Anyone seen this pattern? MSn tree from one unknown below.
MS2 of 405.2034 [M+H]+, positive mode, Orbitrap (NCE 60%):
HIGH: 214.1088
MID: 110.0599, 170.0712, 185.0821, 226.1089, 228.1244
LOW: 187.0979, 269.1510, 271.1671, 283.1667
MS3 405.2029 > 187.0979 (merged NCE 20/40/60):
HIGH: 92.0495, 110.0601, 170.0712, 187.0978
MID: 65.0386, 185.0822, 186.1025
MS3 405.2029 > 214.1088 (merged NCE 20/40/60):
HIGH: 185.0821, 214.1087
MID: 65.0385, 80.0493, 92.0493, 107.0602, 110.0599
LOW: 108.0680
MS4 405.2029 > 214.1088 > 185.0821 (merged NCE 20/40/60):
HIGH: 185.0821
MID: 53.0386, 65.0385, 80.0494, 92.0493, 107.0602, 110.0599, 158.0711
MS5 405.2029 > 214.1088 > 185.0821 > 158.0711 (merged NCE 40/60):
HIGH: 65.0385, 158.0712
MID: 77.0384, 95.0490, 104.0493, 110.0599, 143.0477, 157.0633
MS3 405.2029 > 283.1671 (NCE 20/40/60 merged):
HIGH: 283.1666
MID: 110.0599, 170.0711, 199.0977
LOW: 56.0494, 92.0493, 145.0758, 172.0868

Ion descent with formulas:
C22H25N6O2+ -(C12H14N2O2)-> C10H11N4+
C22H25N6O2+ -(C11H13NO2)-> C11H12N5+ -(CH3N)-> C10H9N4+ -(CHN)-> C9H8N3+
C22H25N6O2+ -(C7H6O2)-> C15H19N6+
Formula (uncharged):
C22H24N6O2
Suggested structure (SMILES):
Cc1ccnc(Nc2ccc(N3CCN(C(=O)COc4ccccc4)CC3)nn2)c1
